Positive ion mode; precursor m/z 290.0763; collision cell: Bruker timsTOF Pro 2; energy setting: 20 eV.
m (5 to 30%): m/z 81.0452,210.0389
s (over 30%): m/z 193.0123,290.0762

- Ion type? [M+H]+
- Calc. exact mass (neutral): 289.0685
- Based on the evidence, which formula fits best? C14H12FN3OS
- Major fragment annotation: 210.0389 C10H9FNOS+; 193.0123 C10H6FOS+; 81.0452 C4H5N2+
- What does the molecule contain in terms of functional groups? amide, benzene ring, thiophene, imidazole, aryl fluoride
- Canonical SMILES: Cc1c(C(=O)NCc2ncc[nH]2)sc2cccc(F)c12
